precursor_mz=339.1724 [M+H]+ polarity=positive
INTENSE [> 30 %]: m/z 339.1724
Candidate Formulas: C19H27ClO3 (+0.7 ppm), C18H19FN6 (-1.2 ppm), C18H27O4P (+1.3 ppm), C16H28ClFO4 (-2.6 ppm); 20 CHNOPSFCl formulas within 5 ppm
Formula: C18H19FN6
Precursor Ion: C18H20FN6+
Rdbe: 12
Instrument: Orbitrap ID-X
Collision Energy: NCE 20%
